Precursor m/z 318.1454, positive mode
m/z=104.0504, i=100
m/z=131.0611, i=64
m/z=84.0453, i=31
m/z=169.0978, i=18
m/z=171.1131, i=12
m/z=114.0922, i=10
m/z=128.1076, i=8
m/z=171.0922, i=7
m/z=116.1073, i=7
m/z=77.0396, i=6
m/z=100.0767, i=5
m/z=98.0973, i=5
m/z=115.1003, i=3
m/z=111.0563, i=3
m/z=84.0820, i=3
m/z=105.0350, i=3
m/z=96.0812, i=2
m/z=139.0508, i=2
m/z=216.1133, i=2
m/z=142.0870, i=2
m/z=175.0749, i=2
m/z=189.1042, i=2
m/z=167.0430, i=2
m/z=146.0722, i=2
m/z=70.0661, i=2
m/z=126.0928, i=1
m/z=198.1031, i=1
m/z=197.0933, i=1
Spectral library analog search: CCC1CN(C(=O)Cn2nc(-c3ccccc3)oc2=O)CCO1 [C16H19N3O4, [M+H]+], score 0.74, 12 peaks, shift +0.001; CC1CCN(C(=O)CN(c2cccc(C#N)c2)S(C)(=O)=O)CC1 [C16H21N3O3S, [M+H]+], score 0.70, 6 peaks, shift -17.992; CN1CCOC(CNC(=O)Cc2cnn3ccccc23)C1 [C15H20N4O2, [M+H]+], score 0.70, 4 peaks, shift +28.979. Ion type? [M+H]+. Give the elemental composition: C16H19N3O4. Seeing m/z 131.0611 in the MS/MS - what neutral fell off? C8H13NO4. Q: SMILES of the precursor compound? CC1CN(C(=O)Cn2nc(-c3ccccc3)oc2=O)C(C)CO1. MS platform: Bruker timsTOF Pro 2. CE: 40 eV. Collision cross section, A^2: 175.8.
